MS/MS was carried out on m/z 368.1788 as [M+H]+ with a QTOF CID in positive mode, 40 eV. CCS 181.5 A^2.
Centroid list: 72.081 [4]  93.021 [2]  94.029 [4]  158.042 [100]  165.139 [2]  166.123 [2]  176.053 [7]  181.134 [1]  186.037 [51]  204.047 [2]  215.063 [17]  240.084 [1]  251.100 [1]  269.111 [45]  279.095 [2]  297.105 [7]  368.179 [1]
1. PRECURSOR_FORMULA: C18H24F2N3O3+
2. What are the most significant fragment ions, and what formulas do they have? 297.105 C14H15F2N2O3+, 269.111 C13H15F2N2O2+, 215.063 C9H9F2N2O2+, 186.037 C8H6F2NO2+, 158.042 C7H6F2NO+, 94.029 C5H4NO+, 72.081 C4H10N+
3. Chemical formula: C18H23F2N3O3
4. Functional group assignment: amide; pyridine; piperidine; pyrrolidine
5. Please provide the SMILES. C1CCCN1C(=O)C1CCN(C(=O)c2cccc(OCC(F)F)n2)CC1
6. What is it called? 2-(2,2-difluoroethoxy)-6-[4-(pyrrolidine-1-carbonyl)piperidine-1-carbonyl]pyridine
